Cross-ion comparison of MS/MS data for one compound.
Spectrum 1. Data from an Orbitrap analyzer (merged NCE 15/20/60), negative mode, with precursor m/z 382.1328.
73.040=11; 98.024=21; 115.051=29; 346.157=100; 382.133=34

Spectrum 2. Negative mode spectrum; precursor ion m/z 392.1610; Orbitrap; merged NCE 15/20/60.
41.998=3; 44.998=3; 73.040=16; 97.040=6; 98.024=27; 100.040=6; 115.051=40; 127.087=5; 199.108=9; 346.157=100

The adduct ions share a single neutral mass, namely 347.1634 from 382.1328 as [M+Cl]-; 347.1628 from 392.1610 as [M+HCOO]-.
1. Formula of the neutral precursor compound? C18H22FN3O3
2. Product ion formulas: from the [M+Cl]- precursor, 346.157 C18H21FN3O3-, 115.051 C4H7N2O2-, 98.024 C4H4NO2-
3. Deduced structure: CC(=O)NC(Cc1c[nH]c2cc(F)ccc12)C(=O)N1CCC(CO)C1
